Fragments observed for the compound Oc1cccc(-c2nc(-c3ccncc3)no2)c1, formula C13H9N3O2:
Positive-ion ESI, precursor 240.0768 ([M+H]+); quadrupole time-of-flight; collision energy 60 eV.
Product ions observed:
30-100% | 121.041; 105.046; 79.043
5-30% | 78.035
0-5% | 93.045; 92.038; 91.030
CCS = 158.4
